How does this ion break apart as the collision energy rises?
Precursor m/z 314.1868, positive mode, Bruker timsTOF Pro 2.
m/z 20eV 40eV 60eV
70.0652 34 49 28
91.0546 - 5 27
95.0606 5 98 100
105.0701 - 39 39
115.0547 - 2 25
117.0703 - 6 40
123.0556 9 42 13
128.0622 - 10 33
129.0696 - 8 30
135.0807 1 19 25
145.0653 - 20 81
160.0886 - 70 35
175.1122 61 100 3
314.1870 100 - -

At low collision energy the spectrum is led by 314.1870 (C18H24N3O2+); at high energy, 95.0606 (C5H7N2+) takes over.
Adduct	[M+H]+
Fragments	175.1122 C12H15O+, 160.0886 C9H10N3+, 145.0653 C10H9O+, 135.0807 C9H11O+, 129.0696 C10H9+, 128.0622 C10H8+, 123.0556 C6H7N2O+, 117.0703 C9H9+
Formula	C18H23N3O2
Name	1-[2-(4-methoxy-3-methylphenyl)pyrrolidin-1-yl]-2-(1-methyl-1H-pyrazol-4-yl)ethan-1-one
Smiles	C1CCN(C(=O)Cc2cnn(C)c2)C1c1ccc(OC)c(C)c1
